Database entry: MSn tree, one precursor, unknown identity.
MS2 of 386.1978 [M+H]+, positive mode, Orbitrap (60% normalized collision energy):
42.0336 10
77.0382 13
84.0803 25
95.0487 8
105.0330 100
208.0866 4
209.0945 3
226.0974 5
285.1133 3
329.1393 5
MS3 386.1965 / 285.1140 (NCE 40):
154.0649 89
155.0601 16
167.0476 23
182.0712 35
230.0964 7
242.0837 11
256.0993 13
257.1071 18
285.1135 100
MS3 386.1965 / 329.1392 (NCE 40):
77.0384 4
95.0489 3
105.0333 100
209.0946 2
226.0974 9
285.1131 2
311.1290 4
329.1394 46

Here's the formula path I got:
C23H24N5O+, minus C5H11NO gives C18H13N4+
C23H24N5O+, minus C3H7N gives C20H17N4O+
Question: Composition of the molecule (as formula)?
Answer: C23H23N5O
Question: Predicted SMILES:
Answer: Cc1ccc2nc(N3CCN(C)CC3)c(-c3noc(-c4ccccc4)n3)cc2c1
